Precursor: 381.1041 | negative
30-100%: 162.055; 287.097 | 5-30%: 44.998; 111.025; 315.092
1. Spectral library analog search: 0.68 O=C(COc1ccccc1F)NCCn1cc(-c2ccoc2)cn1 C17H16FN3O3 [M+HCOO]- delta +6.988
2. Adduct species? [M+HCOO]-
3. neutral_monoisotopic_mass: 336.1056
4. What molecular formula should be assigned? C15H17FN4O2S
5. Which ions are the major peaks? 315.092 C15H15N4O2S-, 287.097 C14H15N4OS-, 162.055 C9H8NO2-, 111.025 C6H4FO-
6. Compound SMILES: c1cccc(OC(C)C(=O)NC2CN(c3nnc(C)s3)C2)c1F
7. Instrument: Orbitrap ID-X
8. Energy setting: NCE 20
